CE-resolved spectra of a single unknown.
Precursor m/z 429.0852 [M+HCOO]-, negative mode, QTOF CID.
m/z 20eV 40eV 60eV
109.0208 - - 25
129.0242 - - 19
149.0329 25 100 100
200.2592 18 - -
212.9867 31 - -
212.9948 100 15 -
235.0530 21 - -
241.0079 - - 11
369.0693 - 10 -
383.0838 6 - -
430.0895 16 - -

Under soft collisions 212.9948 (C5H4F3N2O2S-) leads; under hard collisions 149.0329 (C5H4F3N2-) leads.
1. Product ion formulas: 212.9948 C5H4F3N2O2S-, 149.0329 C5H4F3N2-, 109.0208 C5H2FN2-
2. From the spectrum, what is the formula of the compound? C16H15F3N4O2S
3. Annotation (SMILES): Cn1cc(S(=O)(=O)N2CCn3c(cc4ccccc43)C2)c(C(F)(F)F)n1
